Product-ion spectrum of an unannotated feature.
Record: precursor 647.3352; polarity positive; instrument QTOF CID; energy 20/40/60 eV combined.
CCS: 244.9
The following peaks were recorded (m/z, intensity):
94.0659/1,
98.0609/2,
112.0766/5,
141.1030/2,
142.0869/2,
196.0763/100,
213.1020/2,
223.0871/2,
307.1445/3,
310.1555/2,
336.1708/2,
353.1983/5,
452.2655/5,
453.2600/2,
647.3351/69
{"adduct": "[2M+H]+", "formula": "C19H21N3O2", "name": "N-{5-oxa-2-azaspiro[3.4]octan-7-yl}-2-(phenylamino)benzamide", "smiles": "O=C(NC1COC2(CNC2)C1)c1ccccc1Nc1ccccc1"}
